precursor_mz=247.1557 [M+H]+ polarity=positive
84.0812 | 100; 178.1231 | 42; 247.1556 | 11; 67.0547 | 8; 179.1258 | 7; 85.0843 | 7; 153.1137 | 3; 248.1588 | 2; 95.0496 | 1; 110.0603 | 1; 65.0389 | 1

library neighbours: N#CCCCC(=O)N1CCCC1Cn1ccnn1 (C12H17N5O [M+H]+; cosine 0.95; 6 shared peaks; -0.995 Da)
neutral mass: 246.1481
candidate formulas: C13H18N4O (+1.5 ppm), C13H26S2 (+3.4 ppm), C12H23ClN2O (-6.0 ppm), C8H18F4N4 (+6.8 ppm), C12H22O5 (+6.9 ppm); 7 CHNOPSFCl formulas within 10 ppm
formula: C13H18N4O
precursor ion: C13H19N4O+
rdbe: 7
smiles: O=C(C1CC=CC1)N1CCCC(n2cncn2)C1
instrument: Bruker timsTOF Pro 2
collision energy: 20/40/60 eV combined
ccs: 156.5
